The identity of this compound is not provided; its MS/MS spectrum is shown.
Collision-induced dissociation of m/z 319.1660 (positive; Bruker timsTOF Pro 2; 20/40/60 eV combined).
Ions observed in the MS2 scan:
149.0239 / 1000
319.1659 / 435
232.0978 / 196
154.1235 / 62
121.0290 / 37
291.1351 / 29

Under [M+H]+, neutral M equals 319.1660 - 1.0073 = 318.1587 Da.
The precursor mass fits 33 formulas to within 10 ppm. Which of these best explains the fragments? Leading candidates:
C17H22N2O4 +2.4 ppm, 100%
C15H24F2N2OS +3.1 ppm, 97%
C12H23ClN6O2 +5.1 ppm, 97%
C8H21F3N8S +7.9 ppm, 90%
Result: C17H22N2O4 (+2.4 ppm, RDBE 8). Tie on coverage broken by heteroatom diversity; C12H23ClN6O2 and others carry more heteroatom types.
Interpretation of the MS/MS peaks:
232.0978 C13H14NO3+, loss of morpholine (C4H9NO)
154.1235 C9H16NO+, loss of C8H7NO3
149.0239 C8H5O3+, loss of C9H18N2O
121.0290 C7H5O2+, loss of C10H18N2O2
Fragments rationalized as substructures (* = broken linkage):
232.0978 *C1CCN(C(=O)c2cccc3c2OCO3)C1C
154.1235 *CCC(C(*)C)N1CCOCC1
149.0239 *C(=O)c1cccc2c1OCO2
121.0290 *c1cccc2c1OCO2
Formula C17H22N2O4 - structure CC1C(N2CCOCC2)CCN1C(=O)c1cccc2c1OCO2.
